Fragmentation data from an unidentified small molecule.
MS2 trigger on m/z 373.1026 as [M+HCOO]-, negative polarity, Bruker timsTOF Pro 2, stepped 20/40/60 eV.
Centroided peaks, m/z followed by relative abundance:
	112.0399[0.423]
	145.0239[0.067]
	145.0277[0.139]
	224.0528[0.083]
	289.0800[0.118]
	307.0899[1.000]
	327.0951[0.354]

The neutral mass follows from [M+HCOO]- as 373.1026 - 44.9982 = 328.1044 Da.
71 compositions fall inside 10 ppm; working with C15H15F3N2O3 (+2.8 ppm; RDBE 8).
Diagnostic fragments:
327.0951 C15H14F3N2O3-, loss of formic acid from the adduct (CH2O2)
307.0899 C15H13F2N2O3-, loss of CH3FO2
289.0800 C12H12F3N2O3-, loss of C4H4O2
224.0528 C11H8F2NO2-, loss of C5H8FNO3
145.0277 C7H4F3-, loss of C9H12N2O5
112.0399 C5H6NO2-, loss of C11H10F3NO3
So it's c1ccc(C(=O)NCCN2C(=O)CCCC2=O)c(F)c1C(F)F, which fits C15H15F3N2O3.
